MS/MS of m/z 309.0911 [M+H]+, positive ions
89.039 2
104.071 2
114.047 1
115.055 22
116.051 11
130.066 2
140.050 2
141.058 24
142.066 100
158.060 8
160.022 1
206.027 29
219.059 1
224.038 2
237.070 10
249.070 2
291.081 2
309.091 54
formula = C14H16N2O4S
rdbe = 8
groups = carboxylic acid; sulfonamide; benzene ring; pyridine
name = 3-(N-methyl-7-methylquinoline-8-sulfonamido)propanoic acid
smiles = Cc1ccc2cccnc2c1S(=O)(=O)N(C)CCC(=O)O
instrument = Bruker timsTOF Pro 2
collision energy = stepped 20/40/60 eV
ccs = 160.8
